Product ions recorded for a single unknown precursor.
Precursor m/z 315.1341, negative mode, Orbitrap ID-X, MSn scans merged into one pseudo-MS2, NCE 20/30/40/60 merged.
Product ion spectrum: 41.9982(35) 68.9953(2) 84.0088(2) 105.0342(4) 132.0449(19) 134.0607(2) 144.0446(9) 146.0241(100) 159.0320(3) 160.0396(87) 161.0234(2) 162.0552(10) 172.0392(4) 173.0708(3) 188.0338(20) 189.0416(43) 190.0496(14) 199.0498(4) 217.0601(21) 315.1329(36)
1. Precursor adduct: [M-H]-
2. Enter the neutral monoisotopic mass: 316.1423
3. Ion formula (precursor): C17H19N2O4-
4. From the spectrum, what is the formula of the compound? C17H20N2O4
5. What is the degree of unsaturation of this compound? 9
6. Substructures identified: benzene ring
7. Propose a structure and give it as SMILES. O=c1[nH]n(CC2COC3(CCCCC3)O2)c(=O)c2ccccc12
